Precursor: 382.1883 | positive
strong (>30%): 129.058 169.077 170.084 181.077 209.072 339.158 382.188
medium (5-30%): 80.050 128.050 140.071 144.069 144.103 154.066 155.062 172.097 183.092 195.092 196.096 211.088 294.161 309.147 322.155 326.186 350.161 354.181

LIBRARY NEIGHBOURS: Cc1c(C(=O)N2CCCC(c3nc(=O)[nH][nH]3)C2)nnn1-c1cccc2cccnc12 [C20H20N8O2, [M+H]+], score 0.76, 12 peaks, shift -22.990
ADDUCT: [M+H]+
CANDIDATE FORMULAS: C11H25FN9O3P (+2.2 ppm), C20H23N5O3 (+2.5 ppm), C15H24ClN9O (+4.7 ppm), C15H29F2N5S2 (-5.8 ppm), C15H23F4N5O2 (+5.9 ppm); 58 CHNOPSFCl formulas within 10 ppm
FORMULA: C20H23N5O3
FRAGMENTS: 350.161 C19H20N5O2+, 144.103 C7H14NO2+, 129.058 C9H7N+, 128.050 C9H6N+, 80.050 C5H6N+
SMILES: COCC1CC(OC)CN1C(=O)c1nnn(-c2cccc3cccnc23)c1C
INSTRUMENT: Bruker timsTOF Pro 2
COLLISION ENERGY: 20/40/60 eV combined
CCS: 192.9
